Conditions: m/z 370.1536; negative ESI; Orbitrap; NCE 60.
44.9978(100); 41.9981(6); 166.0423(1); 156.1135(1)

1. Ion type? [M+HCOO]-
2. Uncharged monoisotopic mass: 325.1557
3. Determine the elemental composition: C16H24ClN3O2
4. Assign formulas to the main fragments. 41.9981 CNO-
5. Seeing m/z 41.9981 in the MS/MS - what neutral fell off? C16H25ClN2O3
6. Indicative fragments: 41.9981 = cyanate
7. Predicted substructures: alcohol; primary amine; urea; benzene ring; aryl chloride
8. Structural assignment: NC1CCCC1CNC(=O)NCC(CO)c1ccc(Cl)cc1
